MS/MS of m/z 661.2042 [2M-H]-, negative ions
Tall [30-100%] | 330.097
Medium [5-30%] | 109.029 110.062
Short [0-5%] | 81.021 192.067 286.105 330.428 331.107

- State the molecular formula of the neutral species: C17H17NO6
- Give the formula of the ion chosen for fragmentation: C34H33N2O12-
- Give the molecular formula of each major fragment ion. 330.097 C17H16NO6-, 110.062 C6H8NO-, 109.029 C6H5O2-
- Inferred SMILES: O=C(O)c1cc(CNC(=O)C2Oc3ccccc3OC2C)oc1C
- MS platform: Bruker timsTOF Pro 2
- CE: 40 eV
- CCS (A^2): 254.5
